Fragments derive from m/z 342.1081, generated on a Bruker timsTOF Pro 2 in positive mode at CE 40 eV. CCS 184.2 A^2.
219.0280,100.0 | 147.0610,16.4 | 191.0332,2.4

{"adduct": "[M+H]+", "neutral_mass": "341.0998", "formula": "C18H16FN3OS", "fragments": "219.0280 C12H8FOS+", "smiles": "C(=O)(c1cc(-c2ccc(F)cc2)c(C)s1)N(C)Cc1cnccn1"}
